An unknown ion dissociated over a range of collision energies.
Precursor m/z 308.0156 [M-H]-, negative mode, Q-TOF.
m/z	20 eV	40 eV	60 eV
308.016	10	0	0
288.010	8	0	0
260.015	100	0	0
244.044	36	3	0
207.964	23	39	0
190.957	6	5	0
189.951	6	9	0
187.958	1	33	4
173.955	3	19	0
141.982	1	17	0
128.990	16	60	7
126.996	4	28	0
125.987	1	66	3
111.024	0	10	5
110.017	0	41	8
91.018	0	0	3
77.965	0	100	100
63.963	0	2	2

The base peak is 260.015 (C10H11ClNO3S-) when the collision energy is low and 77.965 (NO2S-) when it is high.
- Identify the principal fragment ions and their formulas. 260.015 C10H11ClNO3S-; 244.044 C10H11FNO3S-; 207.964 C6H4ClFNO2S-; 187.958 C6H3ClNO2S-; 173.955 C6H3ClO2S-; 128.990 C6H3ClF-; 77.965 NO2S-
- Top-ranked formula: C11H13ClFNO4S
- Please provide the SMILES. CC(C)C(NS(=O)(=O)c1c(F)cccc1Cl)C(=O)O
